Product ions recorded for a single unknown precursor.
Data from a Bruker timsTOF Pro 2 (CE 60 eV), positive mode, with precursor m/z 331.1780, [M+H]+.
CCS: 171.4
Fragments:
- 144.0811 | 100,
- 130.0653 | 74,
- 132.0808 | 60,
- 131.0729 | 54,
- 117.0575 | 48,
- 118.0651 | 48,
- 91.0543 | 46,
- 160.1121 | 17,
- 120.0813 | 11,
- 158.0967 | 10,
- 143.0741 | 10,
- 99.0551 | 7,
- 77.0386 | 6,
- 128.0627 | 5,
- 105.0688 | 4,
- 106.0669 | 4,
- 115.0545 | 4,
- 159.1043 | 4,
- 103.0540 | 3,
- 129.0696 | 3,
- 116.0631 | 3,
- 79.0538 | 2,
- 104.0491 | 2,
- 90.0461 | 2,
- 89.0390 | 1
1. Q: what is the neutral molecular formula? C17H22N4O3
2. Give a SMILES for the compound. C1C(=O)N(CC(=O)NCC2CCN(C)c3ccccc32)C(=O)N1C
